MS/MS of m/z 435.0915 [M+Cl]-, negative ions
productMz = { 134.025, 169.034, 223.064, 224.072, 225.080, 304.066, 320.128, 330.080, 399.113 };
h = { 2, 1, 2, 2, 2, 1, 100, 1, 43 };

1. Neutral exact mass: 400.1205
2. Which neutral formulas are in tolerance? C24H20ClF3 (+3.8 ppm), C19H20N4O4S (+3.9 ppm), C21H21FN2O3S (-9.0 ppm), C12H23F2N6O3PS (-9.3 ppm); 180 CHNOPSFCl formulas within 10 ppm
3. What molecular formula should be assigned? C19H20N4O4S
4. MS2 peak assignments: 399.113 C19H19N4O4S-; 320.128 C18H16N4O2-
5. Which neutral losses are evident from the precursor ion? ClH (hydrogen chloride) to 399.113
6. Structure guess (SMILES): CS(=O)(=O)Cc1ccc(C(=O)Nc2cccc(OCCn3cncn3)c2)cc1
7. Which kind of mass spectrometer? Bruker timsTOF Pro 2
8. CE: 40 eV
9. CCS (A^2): 284.4
